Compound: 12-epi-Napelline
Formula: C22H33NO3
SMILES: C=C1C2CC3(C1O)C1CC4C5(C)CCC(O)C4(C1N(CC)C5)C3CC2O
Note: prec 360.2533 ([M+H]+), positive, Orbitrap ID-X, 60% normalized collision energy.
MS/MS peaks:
-----
{56.0491, 12} "C3H6N+"
{58.0648, 20} "C3H8N+"
{79.0537, 6} "C6H7+"
{98.0960, 9} "C6H12N+"
{107.0850, 12} "C8H11+"
{135.0800, 6} "C9H11O+"
{342.2424, 100} "C22H32NO2+"
{360.2515, 6} "C22H34NO3+"
-----
